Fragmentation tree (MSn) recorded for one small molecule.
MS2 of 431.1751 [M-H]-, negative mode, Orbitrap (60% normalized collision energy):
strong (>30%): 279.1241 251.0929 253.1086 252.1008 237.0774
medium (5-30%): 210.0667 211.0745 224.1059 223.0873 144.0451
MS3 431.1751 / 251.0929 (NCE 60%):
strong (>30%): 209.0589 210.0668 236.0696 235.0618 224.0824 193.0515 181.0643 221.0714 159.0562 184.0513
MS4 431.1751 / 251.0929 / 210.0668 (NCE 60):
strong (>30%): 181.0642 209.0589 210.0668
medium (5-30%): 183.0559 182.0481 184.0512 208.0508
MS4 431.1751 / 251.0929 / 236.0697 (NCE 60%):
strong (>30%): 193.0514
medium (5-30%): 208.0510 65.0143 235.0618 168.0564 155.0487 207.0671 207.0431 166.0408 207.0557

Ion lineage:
C21H27N4O4S-, minus C7H16O3S gives C14H11N4O-, minus C2H3N gives C12H8N3O-
C21H27N4O4S-, minus C7H16O3S gives C14H11N4O-, minus CH3 gives C13H8N4O-
1. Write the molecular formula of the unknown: C21H28N4O4S
2. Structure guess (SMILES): COCCOc1cc2nccc(Nc3n[nH]c(C)c3C)c2cc1S(=O)(=O)C(C)(C)C
3. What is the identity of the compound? RIP2 kinase inhibitor 2
